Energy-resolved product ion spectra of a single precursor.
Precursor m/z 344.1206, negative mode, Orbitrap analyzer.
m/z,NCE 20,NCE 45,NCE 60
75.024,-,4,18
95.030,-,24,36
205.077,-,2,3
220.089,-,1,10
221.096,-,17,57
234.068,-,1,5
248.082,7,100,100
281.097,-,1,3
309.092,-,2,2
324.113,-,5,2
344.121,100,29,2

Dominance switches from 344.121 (C21H15FN3O-) to 248.082 (C15H10N3O-) across the collision energy range.
How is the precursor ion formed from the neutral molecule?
[M-H]-
Annotate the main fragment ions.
248.082 C15H10N3O-, 95.030 C6H4F-, 75.024 C6H3-
Provide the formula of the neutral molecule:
C21H16FN3O
Structure, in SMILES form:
n1c(-c2ccc(NC(=O)c3ccccc3F)c(C)c2)[nH]c2ccccc12
Assigned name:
N-[4-(1H-benzimidazol-2-yl)-2-methylphenyl]-2-fluorobenzamide
